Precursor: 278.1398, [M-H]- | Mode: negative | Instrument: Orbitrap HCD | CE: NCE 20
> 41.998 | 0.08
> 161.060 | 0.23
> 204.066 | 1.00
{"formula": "C15H21NO4", "rdbe": "6", "smiles": "Cc1cccc(CC(NC(=O)OC(C)(C)C)C(=O)O)c1"}
